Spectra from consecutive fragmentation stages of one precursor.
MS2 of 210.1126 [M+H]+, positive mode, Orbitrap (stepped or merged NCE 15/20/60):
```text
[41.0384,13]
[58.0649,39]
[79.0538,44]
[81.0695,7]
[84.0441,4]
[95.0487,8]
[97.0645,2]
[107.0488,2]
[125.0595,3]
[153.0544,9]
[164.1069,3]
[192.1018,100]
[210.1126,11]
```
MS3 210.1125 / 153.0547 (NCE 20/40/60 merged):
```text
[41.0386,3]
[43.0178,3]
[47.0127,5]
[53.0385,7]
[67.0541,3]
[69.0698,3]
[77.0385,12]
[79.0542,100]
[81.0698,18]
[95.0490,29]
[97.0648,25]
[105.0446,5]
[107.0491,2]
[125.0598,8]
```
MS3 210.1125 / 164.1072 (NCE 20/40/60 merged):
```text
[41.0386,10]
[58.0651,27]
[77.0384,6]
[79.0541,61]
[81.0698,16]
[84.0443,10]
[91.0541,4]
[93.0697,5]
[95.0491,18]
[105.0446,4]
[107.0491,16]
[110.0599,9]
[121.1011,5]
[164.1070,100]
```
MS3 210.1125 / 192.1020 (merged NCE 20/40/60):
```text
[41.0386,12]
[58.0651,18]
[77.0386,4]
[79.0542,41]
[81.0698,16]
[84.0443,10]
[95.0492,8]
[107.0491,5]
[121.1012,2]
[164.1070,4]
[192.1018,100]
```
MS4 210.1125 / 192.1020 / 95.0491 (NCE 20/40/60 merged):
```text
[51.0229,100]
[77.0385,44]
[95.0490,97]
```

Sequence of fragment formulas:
C11H16NO3+, minus C3H7N gives C8H9O3+
C11H16NO3+, minus CH2O2 gives C10H14NO+
C11H16NO3+, minus H2O gives C11H14NO2+, minus C5H7NO gives C6H7O+
- Best-fit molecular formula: C11H15NO3
- In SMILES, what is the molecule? O=C(O)C1CC=CCC1C(=O)NC1CC1
